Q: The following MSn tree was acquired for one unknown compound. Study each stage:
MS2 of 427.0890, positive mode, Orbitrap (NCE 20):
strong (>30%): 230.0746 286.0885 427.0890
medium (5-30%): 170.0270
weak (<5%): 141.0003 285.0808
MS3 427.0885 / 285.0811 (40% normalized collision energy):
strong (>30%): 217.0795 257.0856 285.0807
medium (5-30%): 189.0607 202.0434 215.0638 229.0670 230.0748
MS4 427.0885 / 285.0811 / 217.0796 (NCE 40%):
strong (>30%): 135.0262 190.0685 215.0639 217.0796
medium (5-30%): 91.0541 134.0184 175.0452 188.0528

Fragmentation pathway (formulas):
C20H19N4O3S2+, minus C6H6O2S gives C14H13N4OS+
Q: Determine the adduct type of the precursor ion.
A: [M+H]+
Q: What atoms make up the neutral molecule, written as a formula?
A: C20H18N4O3S2
Q: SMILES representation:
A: c1(-c2cccc(-c3noc(CNS(=O)(=O)c4ccccc4)n3)c2)csc(CC)n1
Q: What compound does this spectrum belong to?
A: N-({3-[3-(2-ETHYL-1,3-THIAZOL-4-YL)PHENYL]-1,2,4-OXADIAZOL-5-YL}METHYL)BENZENESULFONAMIDE
